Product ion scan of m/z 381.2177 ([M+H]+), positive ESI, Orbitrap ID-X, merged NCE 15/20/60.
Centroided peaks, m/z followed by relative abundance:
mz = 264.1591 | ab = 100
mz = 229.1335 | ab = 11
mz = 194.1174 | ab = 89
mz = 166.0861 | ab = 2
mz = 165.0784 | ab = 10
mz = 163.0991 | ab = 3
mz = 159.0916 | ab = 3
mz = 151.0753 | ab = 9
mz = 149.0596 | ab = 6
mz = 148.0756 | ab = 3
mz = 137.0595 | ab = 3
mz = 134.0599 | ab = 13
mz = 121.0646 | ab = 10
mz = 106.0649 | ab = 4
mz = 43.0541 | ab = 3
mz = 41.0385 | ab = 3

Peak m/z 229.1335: C14H17N2O+. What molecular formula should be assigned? C23H28N2O3. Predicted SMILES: CCOc1ccc(C(CNC(=O)C(C)C)c2c[nH]c3ccccc23)cc1OC.
